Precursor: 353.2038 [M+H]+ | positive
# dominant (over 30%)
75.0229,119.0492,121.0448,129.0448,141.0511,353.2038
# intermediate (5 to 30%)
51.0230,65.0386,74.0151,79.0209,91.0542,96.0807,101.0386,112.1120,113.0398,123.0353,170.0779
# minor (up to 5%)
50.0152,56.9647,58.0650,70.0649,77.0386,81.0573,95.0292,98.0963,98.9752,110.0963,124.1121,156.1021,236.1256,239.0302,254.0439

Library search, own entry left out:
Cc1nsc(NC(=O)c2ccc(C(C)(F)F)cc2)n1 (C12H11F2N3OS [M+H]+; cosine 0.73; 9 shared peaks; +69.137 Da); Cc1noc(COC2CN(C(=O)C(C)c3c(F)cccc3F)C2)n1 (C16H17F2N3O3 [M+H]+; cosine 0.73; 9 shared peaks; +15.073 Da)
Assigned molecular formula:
C19H26F2N2O2
Top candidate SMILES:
CCN1CC2(CCN(CCc3cc(F)ccc3F)CC2)OC(C)C1=O
MS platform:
Orbitrap ID-X, MSn scans merged into one pseudo-MS2
CE:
merged NCE 20/40/60
